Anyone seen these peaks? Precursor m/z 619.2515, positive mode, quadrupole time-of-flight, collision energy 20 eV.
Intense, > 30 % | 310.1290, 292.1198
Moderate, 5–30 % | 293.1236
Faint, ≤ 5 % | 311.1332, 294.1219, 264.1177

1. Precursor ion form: [2M+H]+
2. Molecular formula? C16H15N5O2
3. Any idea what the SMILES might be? c1(-n2cnnn2)cccc(C(=O)NCc2cccc(CO)c2)c1
